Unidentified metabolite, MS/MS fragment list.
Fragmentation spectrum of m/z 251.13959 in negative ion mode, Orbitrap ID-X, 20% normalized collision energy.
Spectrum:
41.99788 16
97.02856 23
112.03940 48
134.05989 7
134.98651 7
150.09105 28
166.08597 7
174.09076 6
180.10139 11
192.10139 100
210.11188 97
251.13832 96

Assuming [M-H]-, subtracting the adduct gives 251.13959 + 1.0073 = 252.1469 Da for the neutral.
Q: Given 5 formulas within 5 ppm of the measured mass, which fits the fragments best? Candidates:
C8H21ClN6O +1.3 ppm, 48%
C7H21N6O2P +2.0 ppm, 70%
C13H20N2O3 -2.1 ppm, 98%
Fragment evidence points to C13H20N2O3; deviation -2.1 ppm, 5 rings plus double bonds.
Peak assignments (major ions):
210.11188 C11H16NO3-, loss of acetonitrile (C2H3N)
192.10139 C11H14NO2-, loss of C2H5NO
112.03940 C5H6NO2-, loss of C8H13NO
97.02856 C5H5O2-, loss of C8H14N2O
41.99788 CNO-, loss of C12H19NO2; cyanate
Spectrum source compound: c1(C)onc(C)c1CC(=O)NC1(CO)CCCC1, C13H20N2O3.
